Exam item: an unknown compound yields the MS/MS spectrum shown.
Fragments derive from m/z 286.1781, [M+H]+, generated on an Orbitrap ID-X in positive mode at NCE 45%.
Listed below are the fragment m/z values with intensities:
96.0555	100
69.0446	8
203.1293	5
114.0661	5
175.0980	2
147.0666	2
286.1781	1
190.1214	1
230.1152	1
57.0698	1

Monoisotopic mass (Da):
285.1702
PRECURSOR_FORMULA:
C14H20N7+
Which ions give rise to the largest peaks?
203.1293 C11H15N4+, 96.0555 C4H6N3+
Candidate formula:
C14H19N7
Which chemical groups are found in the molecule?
pyrazole
Assigned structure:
Cn1ncc(CNc2nccn3nc(C(C)(C)C)cc23)n1
